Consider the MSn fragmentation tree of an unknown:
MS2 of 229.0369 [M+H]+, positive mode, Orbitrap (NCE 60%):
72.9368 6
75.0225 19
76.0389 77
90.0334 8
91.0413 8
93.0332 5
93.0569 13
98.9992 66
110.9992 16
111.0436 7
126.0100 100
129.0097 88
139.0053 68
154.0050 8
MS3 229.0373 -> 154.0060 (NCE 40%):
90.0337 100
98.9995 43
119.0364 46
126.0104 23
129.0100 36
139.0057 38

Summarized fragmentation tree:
C9H10ClN2O3+ -(C2H5NO2)-> C7H5ClNO+
1. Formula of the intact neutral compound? C9H9ClN2O3
2. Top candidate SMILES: O=C(O)CNC(=O)Nc1cccc(Cl)c1
